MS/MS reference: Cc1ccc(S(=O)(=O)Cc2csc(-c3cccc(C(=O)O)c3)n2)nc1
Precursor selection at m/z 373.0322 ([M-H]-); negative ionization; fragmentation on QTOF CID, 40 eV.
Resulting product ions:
91.0426,6.7 "C6H5N-"; 107.0380,100.0; 155.0045,18.1 "C6H5NO2S-"; 173.0305,5.5; 217.0214,2.2 "C11H7NO2S-"; 281.0765,2.7
